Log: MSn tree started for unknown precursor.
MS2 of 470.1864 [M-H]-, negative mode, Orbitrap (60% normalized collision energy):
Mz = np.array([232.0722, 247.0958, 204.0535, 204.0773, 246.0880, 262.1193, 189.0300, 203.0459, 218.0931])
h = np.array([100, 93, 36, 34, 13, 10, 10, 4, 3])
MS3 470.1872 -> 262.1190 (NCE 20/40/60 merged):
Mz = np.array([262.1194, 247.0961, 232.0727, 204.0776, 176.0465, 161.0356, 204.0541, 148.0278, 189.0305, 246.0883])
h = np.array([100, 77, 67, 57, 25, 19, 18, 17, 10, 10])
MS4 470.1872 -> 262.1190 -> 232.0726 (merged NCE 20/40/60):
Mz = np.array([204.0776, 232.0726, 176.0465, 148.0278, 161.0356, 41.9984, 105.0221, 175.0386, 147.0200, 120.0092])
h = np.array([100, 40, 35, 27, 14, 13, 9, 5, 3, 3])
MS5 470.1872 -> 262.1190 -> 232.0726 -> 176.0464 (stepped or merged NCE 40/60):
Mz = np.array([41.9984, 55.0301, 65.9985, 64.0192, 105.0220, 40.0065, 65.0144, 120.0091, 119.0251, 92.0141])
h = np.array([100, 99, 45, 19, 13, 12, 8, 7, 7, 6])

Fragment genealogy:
C23H28N5O4S- -(C10H12N2OS)-> C13H16N3O3- -(C2H6)-> C11H10N3O3- -(C3H4O)-> C8H6N3O2-
{"formula": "C23H29N5O4S", "smiles": "CCN(Cc1nc2cc(OC)c(OC)cc2c(=O)[nH]1)C(=O)NCCN1CCc2sccc2C1"}
